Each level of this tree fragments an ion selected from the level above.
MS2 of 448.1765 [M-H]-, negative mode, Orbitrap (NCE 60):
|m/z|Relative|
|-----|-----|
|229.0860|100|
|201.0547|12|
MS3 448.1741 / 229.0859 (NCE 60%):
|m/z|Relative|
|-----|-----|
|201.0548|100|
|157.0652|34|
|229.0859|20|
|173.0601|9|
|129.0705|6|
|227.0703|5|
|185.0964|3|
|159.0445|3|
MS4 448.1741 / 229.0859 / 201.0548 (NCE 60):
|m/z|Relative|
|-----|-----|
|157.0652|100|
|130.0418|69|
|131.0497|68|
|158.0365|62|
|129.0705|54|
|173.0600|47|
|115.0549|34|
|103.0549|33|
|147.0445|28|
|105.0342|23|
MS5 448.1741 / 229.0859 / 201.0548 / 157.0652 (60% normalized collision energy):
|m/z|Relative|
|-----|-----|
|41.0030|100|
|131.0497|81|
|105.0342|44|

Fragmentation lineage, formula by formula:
C26H26NO6-, minus C12H13NO3 gives C14H13O3-, minus C2H4 gives C12H9O3-, minus CO2 gives C11H9O-
Question: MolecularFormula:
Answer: C26H27NO6
Question: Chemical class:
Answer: Carboxylic acids and derivatives / Amino acids, peptides, and analogues
Question: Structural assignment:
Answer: Cc1c(OC(C)C(=O)NC(Cc2ccccc2)C(=O)O)ccc2c3c(c(=O)oc12)CCCC3
